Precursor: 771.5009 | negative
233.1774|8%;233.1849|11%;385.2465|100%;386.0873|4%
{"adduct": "[2M-H]-", "formula": "C19H30N8O", "rdbe": "9", "smiles": "CC(NC(=O)N1CCCC(c2n[nH]c(C3CCCCC3)n2)C1)c1nncn1C", "instrument": "Bruker timsTOF Pro 2", "collision_energy": "20 eV", "ccs": "279.5"}
